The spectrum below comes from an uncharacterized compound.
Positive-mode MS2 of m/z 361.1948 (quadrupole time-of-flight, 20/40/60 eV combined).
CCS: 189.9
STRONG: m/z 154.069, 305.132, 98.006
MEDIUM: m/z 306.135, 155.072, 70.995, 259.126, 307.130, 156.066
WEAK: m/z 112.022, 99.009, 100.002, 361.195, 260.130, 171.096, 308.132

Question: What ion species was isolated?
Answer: [M+H]+
Question: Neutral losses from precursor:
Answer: C4H8 (butene) to 305.132
Question: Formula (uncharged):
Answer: C20H28N2O2S
Question: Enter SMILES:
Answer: CC(C)(C)OC(=O)C(NCc1csc(C(C)(C)C)n1)c1ccccc1
